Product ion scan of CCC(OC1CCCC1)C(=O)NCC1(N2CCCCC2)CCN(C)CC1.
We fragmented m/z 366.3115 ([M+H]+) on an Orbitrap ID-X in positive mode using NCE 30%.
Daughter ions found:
281.2221 100 "C16H29N2O2+"; 238.1797 17 "C14H24NO2+"; 170.1171 14 "C9H16NO2+"; 213.1593 11 "C11H21N2O2+"; 110.0959 10 "C7H12N+"; 84.0803 5 "C5H10N+"; 59.0488 4 "C3H7O+"; 366.3099 3 "C21H40N3O2+"; 127.1225 3 "C7H15N2+"; 44.0492 3 "C2H6N+"; 109.1006 2 "C8H13+"
